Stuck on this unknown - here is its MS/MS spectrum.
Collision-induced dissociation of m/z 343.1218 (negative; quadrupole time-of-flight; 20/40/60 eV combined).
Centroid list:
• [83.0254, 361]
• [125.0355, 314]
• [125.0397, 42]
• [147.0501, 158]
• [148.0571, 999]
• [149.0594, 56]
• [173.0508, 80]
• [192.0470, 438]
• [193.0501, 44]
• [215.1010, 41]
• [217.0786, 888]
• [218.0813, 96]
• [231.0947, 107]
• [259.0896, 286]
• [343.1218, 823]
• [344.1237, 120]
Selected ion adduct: [M-H]-. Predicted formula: C17H17FN4O3. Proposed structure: Cc1nnc(C2CN(C(=O)c3cc4c(C)cc(F)cc4[nH]3)CCO2)o1.
